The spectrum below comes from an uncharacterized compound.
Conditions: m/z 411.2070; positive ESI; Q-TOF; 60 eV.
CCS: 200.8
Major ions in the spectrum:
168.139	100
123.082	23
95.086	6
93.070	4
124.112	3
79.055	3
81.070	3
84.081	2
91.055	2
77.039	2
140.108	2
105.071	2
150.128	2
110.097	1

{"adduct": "[M+H]+", "precursor_ion": "C19H31N4O4S+", "formula": "C19H30N4O4S", "groups": "amide, tertiary amine, piperidine, pyrazole", "smiles": "Cc1cc(NC(=O)CN2CCCC3(CCOCC3)C2)n(C2CCS(=O)(=O)C2)n1"}
